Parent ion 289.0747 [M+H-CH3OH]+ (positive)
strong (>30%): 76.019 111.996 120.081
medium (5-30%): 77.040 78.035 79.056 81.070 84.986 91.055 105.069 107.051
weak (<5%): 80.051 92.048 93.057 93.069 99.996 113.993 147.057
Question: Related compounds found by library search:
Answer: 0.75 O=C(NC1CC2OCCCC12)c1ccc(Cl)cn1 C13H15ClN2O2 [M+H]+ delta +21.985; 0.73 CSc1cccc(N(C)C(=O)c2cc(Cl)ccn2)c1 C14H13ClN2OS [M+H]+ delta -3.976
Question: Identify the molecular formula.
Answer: C16H17ClN2O3
Question: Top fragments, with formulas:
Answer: 120.081 C8H10N+; 111.996 C5H3ClN+; 91.055 C7H7+; 77.040 C6H5+; 76.019 C5H2N+
Question: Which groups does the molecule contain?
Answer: amide, methoxy, pyridine, pyrrolidine, furan, aryl chloride
Question: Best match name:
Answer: 3-chloro-5-{2-[5-(methoxymethyl)furan-2-yl]pyrrolidine-1-carbonyl}pyridine
Question: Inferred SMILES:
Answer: COCc1ccc(C2CCCN2C(=O)c2cncc(Cl)c2)o1
Question: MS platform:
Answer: Bruker timsTOF Pro 2
Question: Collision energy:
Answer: 60 eV
Question: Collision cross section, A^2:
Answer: 170.2
